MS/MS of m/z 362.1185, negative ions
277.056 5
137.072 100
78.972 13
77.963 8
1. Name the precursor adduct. [M-H]-
2. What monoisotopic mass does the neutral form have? 363.1253
3. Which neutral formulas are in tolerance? C17H21N3O4S (+1.4 ppm), C16H24Cl2FN3O (-6.2 ppm), C13H25Cl2F2N3O2 (-9.4 ppm); 92 CHNOPSFCl formulas within 10 ppm
4. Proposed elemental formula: C17H21N3O4S
5. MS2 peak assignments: 137.072 C7H9N2O-; 78.972 HNO2S-
6. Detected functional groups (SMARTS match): methoxy, sulfonamide, benzene ring, pyrazole
7. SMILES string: COc1cccc2c1CCC2NS(=O)(=O)c1cnn(C2CCOC2)c1
8. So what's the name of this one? N-(4-methoxy-2,3-dihydro-1H-inden-1-yl)-1-(oxolan-3-yl)-1H-pyrazole-4-sulfonamide
9. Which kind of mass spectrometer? Bruker timsTOF Pro 2
10. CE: 40 eV
11. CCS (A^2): 189.6
